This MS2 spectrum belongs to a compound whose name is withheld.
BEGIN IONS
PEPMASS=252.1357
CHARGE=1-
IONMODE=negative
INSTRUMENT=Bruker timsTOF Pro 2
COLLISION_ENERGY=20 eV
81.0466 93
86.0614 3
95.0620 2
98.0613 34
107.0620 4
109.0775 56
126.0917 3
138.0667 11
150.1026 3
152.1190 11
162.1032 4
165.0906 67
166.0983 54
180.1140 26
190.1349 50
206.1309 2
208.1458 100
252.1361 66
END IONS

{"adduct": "[M-H]-", "formula": "C12H19N3O3", "smiles": "CCCN(CC(=O)O)C(=O)c1cc(C)nn1CC"}
